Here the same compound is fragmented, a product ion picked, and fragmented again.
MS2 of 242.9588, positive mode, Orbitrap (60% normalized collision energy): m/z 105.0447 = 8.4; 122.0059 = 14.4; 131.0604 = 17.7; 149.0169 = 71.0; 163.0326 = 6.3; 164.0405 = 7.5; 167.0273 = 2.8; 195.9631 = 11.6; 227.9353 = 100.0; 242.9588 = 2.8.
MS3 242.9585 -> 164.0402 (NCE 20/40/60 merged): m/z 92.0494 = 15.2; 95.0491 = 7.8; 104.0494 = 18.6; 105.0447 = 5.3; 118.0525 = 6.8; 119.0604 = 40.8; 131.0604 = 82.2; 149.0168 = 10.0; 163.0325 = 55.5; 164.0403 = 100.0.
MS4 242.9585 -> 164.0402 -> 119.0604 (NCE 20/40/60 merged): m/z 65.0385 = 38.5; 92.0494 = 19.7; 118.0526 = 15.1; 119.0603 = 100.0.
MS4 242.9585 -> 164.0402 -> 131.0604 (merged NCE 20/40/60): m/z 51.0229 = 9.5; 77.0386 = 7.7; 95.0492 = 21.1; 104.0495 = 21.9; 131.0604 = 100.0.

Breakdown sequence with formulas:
C8H8BrN2S+ -(Br)-> C8H8N2S+ -(CHS)-> C7H7N2+
C8H8BrN2S+ -(Br)-> C8H8N2S+ -(HS)-> C8H7N2+
1. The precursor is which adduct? [M+H]+
2. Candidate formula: C8H7BrN2S
3. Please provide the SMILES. CSc1nc2ccc(Br)cc2[nH]1
